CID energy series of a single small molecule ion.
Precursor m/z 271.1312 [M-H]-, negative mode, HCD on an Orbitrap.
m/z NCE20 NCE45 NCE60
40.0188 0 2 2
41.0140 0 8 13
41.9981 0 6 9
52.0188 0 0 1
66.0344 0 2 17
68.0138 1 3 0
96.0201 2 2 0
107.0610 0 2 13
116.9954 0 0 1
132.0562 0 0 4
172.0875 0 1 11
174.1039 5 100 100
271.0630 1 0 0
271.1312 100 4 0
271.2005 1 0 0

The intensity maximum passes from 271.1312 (C13H15N6O-) at low energy to 174.1039 (C10H12N3-) at high energy.
Question: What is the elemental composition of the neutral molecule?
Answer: C13H16N6O
Question: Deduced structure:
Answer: O=c1[nH]nc(CNc2nc(C3CC3)nc3c2CCC3)[nH]1
